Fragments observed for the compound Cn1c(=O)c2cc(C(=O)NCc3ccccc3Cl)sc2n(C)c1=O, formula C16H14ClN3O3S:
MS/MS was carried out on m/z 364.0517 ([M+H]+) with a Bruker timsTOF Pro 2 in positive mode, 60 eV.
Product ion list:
89.0387; 23
98.9999; 10
110.0066; 4
125.0157; 100
138.0019; 6
165.9961; 4
CCS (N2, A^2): 183.8
